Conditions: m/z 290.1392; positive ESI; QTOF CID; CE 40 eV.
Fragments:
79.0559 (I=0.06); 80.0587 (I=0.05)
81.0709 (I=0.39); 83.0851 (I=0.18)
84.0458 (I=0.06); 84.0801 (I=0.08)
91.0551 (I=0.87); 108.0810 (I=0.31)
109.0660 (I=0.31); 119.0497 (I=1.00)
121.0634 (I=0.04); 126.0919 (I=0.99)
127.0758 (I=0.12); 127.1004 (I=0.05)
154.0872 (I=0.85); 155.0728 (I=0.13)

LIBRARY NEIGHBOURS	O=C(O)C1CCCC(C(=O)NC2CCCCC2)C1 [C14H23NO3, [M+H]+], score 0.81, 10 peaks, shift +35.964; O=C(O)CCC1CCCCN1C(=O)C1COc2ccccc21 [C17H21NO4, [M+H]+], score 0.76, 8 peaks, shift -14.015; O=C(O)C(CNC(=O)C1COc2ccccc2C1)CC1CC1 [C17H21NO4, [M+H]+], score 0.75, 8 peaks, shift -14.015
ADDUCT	[M+H]+
FORMULA	C16H19NO4
FRAGMENTS	126.0919 C7H12NO+, 119.0497 C8H7O+, 91.0551 C7H7+
DIAGNOSTIC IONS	91.0551 = benzyl/tropylium
SMILES	O=C(O)C1CCCCC1C(=O)NC1COc2ccccc21
